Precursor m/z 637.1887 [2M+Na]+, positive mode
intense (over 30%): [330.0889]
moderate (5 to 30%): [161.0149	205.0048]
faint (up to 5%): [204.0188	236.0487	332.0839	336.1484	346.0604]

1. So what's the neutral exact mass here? 307.0991
2. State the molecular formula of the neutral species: C14H17N3O3S
3. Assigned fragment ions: 161.0149 C6H6N2NaS+
4. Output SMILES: O=C(Cc1cn2ccsc2n1)NC1(C(=O)O)CCCCC1
5. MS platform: Bruker timsTOF Pro 2
6. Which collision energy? 20/40/60 eV combined
7. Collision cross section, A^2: 240.9
